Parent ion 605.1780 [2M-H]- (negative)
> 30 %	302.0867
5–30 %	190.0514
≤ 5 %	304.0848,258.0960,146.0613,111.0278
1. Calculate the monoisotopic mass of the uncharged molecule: 303.0929
2. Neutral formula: C16H17NO3S
3. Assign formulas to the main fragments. 302.0867 C16H16NO3S-; 190.0514 C10H8NO3-; 111.0278 C6H7S-
4. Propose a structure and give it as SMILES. Cc1cc(C)c(C(=O)Nc2cccc(CCC(=O)O)c2)s1
5. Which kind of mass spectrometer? Bruker timsTOF Pro 2
6. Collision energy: 20/40/60 eV combined
7. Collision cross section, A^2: 232.6
